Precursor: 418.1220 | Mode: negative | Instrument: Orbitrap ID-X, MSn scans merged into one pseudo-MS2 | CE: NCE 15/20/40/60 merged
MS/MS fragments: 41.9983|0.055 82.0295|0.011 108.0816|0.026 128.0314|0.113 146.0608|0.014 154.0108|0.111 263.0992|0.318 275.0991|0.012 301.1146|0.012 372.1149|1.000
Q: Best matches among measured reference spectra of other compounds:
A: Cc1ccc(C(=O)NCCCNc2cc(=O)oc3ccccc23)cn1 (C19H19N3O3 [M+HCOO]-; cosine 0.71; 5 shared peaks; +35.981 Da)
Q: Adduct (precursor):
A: [M+HCOO]-
Q: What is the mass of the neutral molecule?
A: 373.1238
Q: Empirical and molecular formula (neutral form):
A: C19H17F2N3O3
Q: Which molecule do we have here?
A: GLP-26
Q: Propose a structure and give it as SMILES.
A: C#CCNC(=O)C(=O)c1c(C)c(C(=O)Nc2ccc(F)c(F)c2)n(C)c1C
